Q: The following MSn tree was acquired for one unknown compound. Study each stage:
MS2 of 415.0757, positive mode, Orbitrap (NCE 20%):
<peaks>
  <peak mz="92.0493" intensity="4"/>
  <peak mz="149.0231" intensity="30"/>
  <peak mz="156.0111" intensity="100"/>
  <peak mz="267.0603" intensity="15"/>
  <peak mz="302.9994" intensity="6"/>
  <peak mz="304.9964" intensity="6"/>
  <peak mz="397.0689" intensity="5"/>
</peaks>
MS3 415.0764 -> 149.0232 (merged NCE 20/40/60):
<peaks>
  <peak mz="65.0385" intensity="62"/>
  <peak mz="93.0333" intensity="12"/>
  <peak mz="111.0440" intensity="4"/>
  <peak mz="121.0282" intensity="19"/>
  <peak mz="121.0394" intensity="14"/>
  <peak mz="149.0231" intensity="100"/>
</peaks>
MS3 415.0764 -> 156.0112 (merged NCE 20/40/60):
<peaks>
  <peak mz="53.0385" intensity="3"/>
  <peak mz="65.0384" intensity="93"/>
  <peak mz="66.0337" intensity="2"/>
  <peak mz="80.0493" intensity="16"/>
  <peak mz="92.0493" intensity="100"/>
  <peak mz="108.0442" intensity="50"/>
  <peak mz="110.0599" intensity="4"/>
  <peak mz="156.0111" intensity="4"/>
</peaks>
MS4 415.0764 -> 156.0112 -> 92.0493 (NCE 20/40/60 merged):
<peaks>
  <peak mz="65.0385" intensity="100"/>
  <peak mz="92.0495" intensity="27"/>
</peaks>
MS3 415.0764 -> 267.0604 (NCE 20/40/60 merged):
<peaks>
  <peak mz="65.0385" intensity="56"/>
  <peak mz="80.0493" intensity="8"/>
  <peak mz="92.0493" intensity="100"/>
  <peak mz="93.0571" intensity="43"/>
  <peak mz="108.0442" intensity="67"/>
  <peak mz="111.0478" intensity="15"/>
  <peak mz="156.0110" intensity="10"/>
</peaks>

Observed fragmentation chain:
C20H16FN2O5S+ -(C12H11FN2O2S)-> C8H5O3+
C20H16FN2O5S+ -(C14H10FNO3)-> C6H6NO2S+ -(O2S)-> C6H6N+
1. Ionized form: [M+H]+
2. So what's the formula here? C20H15FN2O5S
3. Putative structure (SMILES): O=C(O)c1ccccc1C(=O)Nc1ccc(S(=O)(=O)Nc2ccc(F)cc2)cc1
